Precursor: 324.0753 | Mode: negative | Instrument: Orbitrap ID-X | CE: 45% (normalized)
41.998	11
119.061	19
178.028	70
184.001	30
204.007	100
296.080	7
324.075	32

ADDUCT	[M-H]-
FORMULA	C15H11F4N3O
DIAGNOSTIC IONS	41.998 = cyanate
GROUPS	amide, benzene ring, pyrimidine, trifluoromethyl, aryl fluoride
SMILES	O=C(Nc1ccc(F)c(C(F)(F)F)c1)c1cc(C2CC2)ncn1
